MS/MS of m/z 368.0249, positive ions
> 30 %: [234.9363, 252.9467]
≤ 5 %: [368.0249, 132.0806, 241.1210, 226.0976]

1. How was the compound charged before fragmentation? [M+H]+
2. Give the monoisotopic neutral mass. 367.0182
3. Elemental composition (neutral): C14H14IN3O
4. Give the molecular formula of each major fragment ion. 234.9363 C5H4IN2O+
5. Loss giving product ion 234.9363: C9H11N
6. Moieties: amide; benzene ring; pyrazole
7. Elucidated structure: CC1Cc2ccccc2N1C(=O)c1nn(C)cc1I
8. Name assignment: 1-[(4-iodo-1-methyl-1H-pyrazol-3-yl)carbonyl]-2-methylindoline
9. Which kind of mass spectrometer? Orbitrap ID-X
10. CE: NCE 30
